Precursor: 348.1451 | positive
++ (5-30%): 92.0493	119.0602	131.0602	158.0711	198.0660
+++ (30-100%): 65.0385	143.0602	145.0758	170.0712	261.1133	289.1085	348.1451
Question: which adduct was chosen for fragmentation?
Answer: [M+H]+
Question: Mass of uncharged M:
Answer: 347.1382
Question: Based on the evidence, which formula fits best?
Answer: C19H17N5O2
Question: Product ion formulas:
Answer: 289.1085 C17H13N4O+, 261.1133 C16H13N4+, 198.0660 C11H8N3O+, 170.0712 C10H8N3+, 158.0711 C9H8N3+, 145.0758 C9H9N2+, 143.0602 C9H7N2+, 92.0493 C6H6N+
Question: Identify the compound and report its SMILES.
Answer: CNC(=O)c1cccc(N2CC(O)=C(c3nc4ccccc4[nH]3)C2=N)c1
Question: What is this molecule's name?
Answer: 3-[3-(1H-benzimidazol-2-yl)-4-hydroxy-2-imino-2,5-dihydro-1H-pyrrol-1-yl]-N-methylbenzamide
Question: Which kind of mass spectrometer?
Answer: Orbitrap ID-X, MSn scans merged into one pseudo-MS2
Question: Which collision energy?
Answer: stepped or merged NCE 20/40/45/60
